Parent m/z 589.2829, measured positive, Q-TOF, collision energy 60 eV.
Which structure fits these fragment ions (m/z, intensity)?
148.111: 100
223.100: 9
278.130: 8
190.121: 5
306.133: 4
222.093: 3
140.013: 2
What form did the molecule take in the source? [2M+Na]+
Neutral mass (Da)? 283.1467
Which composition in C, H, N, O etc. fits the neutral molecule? C12H21N5OS
Groups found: amide; thioether
Deduced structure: CCN(C(=O)CSc1nnnn1C)C1CCCCC1
Can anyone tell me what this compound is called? N-cyclohexyl-N-ethyl-2-[(1-methyl-1H-1,2,3,4-tetrazol-5-yl)sulfanyl]acetamide
